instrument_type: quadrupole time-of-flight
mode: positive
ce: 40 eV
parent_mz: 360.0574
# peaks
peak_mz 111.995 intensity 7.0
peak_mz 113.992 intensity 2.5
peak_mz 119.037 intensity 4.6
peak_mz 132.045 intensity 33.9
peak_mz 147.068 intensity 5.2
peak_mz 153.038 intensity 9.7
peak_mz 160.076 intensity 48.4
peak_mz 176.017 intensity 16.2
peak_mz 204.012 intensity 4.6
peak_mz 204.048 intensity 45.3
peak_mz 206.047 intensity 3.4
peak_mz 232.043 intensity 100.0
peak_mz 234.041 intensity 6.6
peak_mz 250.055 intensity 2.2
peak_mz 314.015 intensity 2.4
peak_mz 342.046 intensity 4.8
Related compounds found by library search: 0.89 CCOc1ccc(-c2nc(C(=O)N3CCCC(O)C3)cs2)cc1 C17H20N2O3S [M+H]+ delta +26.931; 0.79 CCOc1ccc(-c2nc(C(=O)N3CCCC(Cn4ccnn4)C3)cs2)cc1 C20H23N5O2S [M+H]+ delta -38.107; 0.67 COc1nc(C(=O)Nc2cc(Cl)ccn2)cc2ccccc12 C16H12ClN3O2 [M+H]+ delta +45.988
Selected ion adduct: [M+H]+
Formula: C17H14ClN3O2S
Fragment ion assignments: 342.046 C17H13ClN3OS+; 232.043 C12H10NO2S+; 204.048 C11H10NOS+; 204.012 C10H6NO2S+; 176.017 C9H6NOS+; 111.995 C5H3ClN+
Enter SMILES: CCOc1ccc(-c2nc(C(=O)Nc3ccc(Cl)cn3)cs2)cc1
